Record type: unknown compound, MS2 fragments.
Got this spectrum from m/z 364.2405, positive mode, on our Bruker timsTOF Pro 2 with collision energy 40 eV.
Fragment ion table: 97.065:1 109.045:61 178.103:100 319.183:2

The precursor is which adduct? [M+H]+
Which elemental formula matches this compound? C20H30FN3O2
Enter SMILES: CN(C)C1(CNC(=O)C2CCCN2Cc2ccc(F)cc2)CCOCC1
Title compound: N-{[4-(dimethylamino)oxan-4-yl]methyl}-1-[(4-fluorophenyl)methyl]pyrrolidine-2-carboxamide
